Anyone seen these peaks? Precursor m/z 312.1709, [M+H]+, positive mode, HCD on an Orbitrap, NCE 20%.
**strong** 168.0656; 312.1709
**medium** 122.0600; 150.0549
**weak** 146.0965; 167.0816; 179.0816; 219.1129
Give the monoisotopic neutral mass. 311.1634. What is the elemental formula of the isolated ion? C18H22N3O2+. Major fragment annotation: 150.0549 C8H8NO2+, 122.0600 C7H8NO+. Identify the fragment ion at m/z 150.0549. C8H8NO2+. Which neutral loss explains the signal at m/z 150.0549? C10H14N2. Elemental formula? C18H21N3O2. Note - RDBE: 10. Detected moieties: amide; pyridine; pyrrolidine. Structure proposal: c1cnccc1CC1CCN(C(=O)c2ncccc2OCC)C1.
